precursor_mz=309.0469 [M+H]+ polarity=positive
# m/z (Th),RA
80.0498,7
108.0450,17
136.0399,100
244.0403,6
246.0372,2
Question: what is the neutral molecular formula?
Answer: C14H13ClN2O2S
Question: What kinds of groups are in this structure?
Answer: amide; thioether; benzene ring; pyridine; aryl chloride
Question: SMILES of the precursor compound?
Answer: CSc1ccc(NC(=O)c2ccc(C)[nH]c2=O)cc1Cl
Question: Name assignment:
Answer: N-[3-chloro-4-(methylsulfanyl)phenyl]-6-methyl-2-oxo-1,2-dihydropyridine-3-carboxamide
Question: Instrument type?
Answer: Bruker timsTOF Pro 2
Question: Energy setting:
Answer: 40 eV
Question: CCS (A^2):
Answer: 172.4
